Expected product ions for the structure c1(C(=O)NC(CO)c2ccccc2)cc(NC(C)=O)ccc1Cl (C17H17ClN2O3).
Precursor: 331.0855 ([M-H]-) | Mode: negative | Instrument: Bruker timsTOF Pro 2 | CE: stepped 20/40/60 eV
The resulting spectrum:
Intense, over 30%:
168.023 [C8H7ClNO-] 265.099 [C16H13N2O2-] 331.085 [C17H16ClN2O3-]
Moderate, 5 to 30%:
104.051 [C7H6N-] 117.044 126.012 [C6H5ClN-] 132.044 [C8H6NO-] 162.055 [C9H8NO2-]
Faint, up to 5%:
92.050 [C6H6N-] 117.048 134.060 [C8H8NO-] 145.041 [C8H5N2O-] 289.073 [C15H14ClN2O2-]
CCS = 175.8
